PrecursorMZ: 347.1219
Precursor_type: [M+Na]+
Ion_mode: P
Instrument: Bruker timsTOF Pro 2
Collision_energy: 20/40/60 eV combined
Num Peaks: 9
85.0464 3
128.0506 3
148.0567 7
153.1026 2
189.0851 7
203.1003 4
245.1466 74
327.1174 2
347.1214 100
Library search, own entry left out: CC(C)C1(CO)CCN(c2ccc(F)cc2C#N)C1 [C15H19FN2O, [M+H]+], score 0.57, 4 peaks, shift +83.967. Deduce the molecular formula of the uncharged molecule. C13H22F2N2O3S. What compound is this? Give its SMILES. CC(CS(C)(=O)=O)N(C(=O)N1CCC(F)(F)CC1)C1CC1.
